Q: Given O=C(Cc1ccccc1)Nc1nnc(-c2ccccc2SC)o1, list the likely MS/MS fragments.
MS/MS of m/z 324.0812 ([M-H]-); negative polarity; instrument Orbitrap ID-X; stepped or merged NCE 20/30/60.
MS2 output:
41.0140	11
68.0011	2
91.0547	3
117.0340	9
159.0556	100
163.0327	11
176.0040	2
191.0277	9
206.0384	26
324.0803	45
